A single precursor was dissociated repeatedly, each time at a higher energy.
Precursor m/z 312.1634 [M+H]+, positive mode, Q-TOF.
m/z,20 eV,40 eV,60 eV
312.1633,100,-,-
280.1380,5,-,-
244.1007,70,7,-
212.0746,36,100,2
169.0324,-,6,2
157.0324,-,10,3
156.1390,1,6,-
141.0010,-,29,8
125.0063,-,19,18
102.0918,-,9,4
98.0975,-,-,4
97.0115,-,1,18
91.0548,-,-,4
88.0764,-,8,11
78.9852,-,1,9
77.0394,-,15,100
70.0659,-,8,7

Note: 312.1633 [C16H26NO3S+] is the top peak at low CE, replaced by 77.0394 [C6H5+] once the energy is high.
Question: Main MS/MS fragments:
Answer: 244.1007 C11H18NO3S+, 212.0746 C10H14NO2S+, 157.0324 C7H9O2S+, 141.0010 C6H5O2S+, 125.0063 C6H5OS+, 97.0115 C5H5S+, 88.0764 C4H10NO+, 77.0394 C6H5+
Question: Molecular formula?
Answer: C16H25NO3S
Question: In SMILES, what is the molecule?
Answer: COCCN(CCS(=O)(=O)c1ccccc1)C1CCCC1
